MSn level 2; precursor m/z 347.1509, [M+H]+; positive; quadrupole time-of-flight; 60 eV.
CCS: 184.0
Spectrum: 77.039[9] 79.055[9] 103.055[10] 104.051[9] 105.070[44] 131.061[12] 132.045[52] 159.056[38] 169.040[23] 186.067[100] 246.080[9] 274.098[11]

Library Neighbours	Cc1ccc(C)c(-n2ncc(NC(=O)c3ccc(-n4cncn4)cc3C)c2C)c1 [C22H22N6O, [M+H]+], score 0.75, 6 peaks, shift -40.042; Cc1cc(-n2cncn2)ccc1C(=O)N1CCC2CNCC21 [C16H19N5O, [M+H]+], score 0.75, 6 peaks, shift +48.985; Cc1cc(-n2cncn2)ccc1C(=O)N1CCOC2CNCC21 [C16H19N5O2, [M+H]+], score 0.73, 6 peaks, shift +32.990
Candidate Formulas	C20H18N4O2 (+1.9 ppm), C17H22ClF3N2 (+3.6 ppm), C14H29Cl2FN2S (+6.8 ppm); 72 CHNOPSFCl formulas within 10 ppm
Formula	C20H18N4O2
Fragments	186.067 C10H8N3O+; 159.056 C9H7N2O+; 105.070 C8H9+
Smiles	CNC(=O)CC(Nc1ncnc2c1oc1ccccc12)c1ccccc1
